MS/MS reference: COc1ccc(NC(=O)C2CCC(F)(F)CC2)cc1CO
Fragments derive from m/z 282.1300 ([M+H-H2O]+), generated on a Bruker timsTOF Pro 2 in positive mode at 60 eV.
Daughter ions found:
Abundant: 77.038 [C6H5+], 99.059 [C6H8F+], 119.049 [C8H7O+], 129.019 [C8H3NO+]
